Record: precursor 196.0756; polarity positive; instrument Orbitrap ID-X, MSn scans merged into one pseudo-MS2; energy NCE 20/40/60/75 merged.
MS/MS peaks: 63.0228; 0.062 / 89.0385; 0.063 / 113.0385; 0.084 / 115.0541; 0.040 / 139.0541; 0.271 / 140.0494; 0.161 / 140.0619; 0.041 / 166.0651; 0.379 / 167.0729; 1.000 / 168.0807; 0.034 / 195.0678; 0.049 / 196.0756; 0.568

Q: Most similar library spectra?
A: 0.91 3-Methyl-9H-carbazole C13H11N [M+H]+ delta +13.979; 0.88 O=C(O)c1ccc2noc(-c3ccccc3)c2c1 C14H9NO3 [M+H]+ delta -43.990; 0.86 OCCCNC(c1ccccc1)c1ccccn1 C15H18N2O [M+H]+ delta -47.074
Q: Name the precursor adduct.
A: [M+H]+
Q: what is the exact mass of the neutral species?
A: 195.0684
Q: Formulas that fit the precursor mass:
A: C13H9NO (-0.5 ppm), C5H11ClFN5 (-1.9 ppm), C5H13N3O3S (+2.9 ppm)
Q: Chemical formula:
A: C13H9NO
Q: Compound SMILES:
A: O=c1c2ccccc2[nH]c2ccccc12
Q: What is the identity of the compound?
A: acridone
Q: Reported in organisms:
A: Thamnosma montana
